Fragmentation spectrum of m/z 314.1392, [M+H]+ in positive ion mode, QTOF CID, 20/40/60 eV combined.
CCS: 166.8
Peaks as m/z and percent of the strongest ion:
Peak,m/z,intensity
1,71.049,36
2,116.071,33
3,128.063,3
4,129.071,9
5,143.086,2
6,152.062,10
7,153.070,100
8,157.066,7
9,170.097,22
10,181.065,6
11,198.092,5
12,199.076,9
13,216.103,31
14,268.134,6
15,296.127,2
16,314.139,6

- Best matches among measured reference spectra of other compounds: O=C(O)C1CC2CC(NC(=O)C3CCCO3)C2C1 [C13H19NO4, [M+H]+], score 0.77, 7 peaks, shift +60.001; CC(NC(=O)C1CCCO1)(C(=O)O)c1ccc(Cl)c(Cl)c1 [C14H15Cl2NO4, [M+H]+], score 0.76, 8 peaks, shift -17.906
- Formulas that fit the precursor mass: C10H21ClFN5O3 (+0.7 ppm), C9H21FN5O4P (+1.3 ppm), C18H19NO4 (+1.6 ppm), C13H17F2N5O2 (-9.9 ppm); 37 CHNOPSFCl formulas within 10 ppm
- Neutral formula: C18H19NO4
- Functional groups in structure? carboxylic acid, amide, benzene ring
- Known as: 3-(naphthalen-1-yl)-2-{[(2S)-oxolan-2-yl]formamido}propanoic acid
- Proposed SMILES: O=C(O)C(Cc1cccc2ccccc12)NC(=O)C1CCCO1
